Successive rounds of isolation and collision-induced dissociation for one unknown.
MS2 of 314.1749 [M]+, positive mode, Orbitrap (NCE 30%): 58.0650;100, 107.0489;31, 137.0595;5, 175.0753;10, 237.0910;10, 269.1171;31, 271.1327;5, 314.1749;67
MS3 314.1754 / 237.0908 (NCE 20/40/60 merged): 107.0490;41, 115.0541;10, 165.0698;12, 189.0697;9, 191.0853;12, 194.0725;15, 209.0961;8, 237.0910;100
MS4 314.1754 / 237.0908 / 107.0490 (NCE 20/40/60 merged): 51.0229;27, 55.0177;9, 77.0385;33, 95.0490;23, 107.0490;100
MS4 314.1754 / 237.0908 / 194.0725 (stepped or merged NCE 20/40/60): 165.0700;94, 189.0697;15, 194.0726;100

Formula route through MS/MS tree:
C19H24NO3+, minus C3H11NO gives C16H13O2+, minus C9H6O gives C7H7O+
C19H24NO3+, minus C3H11NO gives C16H13O2+, minus C2H3O gives C14H10O+
FORMULA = C19H24NO3+
CLASS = Organoheterocyclic compounds / Isoquinolines and derivatives
NP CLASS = Alkaloids / Tyrosine alkaloids
SMILES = COc1cc2c(cc1O)CC[N+](C)(C)C2Cc1ccc(O)cc1
NAME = Lotusine
REPORTED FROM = Nelumbo nucifera, Magnolia officinalis
